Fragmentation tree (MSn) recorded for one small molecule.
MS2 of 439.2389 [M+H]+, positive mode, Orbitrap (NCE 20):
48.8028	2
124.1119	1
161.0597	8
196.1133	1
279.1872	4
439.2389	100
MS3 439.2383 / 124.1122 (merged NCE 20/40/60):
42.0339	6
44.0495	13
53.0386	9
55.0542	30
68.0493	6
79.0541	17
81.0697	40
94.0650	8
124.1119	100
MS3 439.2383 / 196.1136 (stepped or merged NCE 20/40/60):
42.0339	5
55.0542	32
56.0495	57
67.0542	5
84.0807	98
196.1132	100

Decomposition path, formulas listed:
C26H32FN2O3+, minus C18H18FNO3 gives C8H14N+
C26H32FN2O3+, minus C15H17NO2 gives C11H15FNO+
FORMULA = C26H31FN2O3
SMILES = C1(Oc2ccccc2F)CCN(C2CCN(C(=O)CCC(=O)c3ccccc3)CC2)CC1
